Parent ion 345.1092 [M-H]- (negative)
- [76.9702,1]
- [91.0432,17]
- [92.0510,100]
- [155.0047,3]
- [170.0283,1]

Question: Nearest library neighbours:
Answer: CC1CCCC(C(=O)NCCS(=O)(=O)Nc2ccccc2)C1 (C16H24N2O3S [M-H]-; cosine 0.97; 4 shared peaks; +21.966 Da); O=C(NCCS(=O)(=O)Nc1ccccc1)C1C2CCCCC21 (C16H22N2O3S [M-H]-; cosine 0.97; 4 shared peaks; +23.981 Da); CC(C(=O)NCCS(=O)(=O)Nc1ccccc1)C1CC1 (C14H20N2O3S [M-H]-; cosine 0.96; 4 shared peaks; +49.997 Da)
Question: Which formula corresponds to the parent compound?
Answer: C15H20F2N2O3S
Question: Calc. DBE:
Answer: 6
Question: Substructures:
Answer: amide; aniline nitrogen; sulfonamide; benzene ring
Question: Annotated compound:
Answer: 4,4-difluoro-N-[2-(phenylsulfamoyl)ethyl]cyclohexane-1-carboxamide
Question: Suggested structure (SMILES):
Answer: O=C(NCCS(=O)(=O)Nc1ccccc1)C1CCC(F)(F)CC1
Question: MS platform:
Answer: Bruker timsTOF Pro 2
Question: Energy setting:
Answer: 60 eV
Question: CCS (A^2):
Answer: 176.3
